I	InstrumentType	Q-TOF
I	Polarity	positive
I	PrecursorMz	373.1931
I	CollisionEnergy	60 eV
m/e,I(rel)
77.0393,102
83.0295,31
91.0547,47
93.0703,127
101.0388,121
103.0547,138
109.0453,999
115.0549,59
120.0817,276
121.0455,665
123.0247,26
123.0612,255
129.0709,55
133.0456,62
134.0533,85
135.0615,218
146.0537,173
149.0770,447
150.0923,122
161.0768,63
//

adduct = [M+H]+
neutral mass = 372.1849
precursor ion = C21H26FN2O3+
fragments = 149.0770 C10H10F+, 146.0537 C10H7F+, 135.0615 C9H8F+, 123.0612 C8H8F+, 121.0455 C8H6F+, 109.0453 C7H6F+, 103.0547 C8H7+, 101.0388 C8H5+
diagnostic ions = 109.0453 = fluorobenzyl
formula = C21H25FN2O3
rdbe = 10
groups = amide; methoxy; benzene ring; pyridine; aryl fluoride
smiles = c1(CNC(=O)C2(c3ccc(F)cc3)CCOCC2)ncc(C)c(OC)c1C
